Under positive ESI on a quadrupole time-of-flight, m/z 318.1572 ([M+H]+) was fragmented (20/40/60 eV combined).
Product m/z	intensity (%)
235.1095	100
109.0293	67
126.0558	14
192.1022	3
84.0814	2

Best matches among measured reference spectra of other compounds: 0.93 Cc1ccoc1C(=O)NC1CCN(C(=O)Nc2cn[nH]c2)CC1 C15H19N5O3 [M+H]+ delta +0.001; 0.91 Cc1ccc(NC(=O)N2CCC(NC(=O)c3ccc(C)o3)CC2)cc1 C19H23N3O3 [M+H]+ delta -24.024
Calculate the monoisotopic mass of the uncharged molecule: 317.1488
Elemental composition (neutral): C15H19N5O3
Fragment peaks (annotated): 235.1095 C12H15N2O3+, 126.0558 C6H8NO2+, 109.0293 C6H5O2+
Assign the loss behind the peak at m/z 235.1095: C3H5N3
Marker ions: 84.0814 = tetrahydropyridinium (piperidine type)
Inferred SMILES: [nH]1cc(NC(=O)N2CCC(NC(=O)c3ccc(C)o3)CC2)cn1
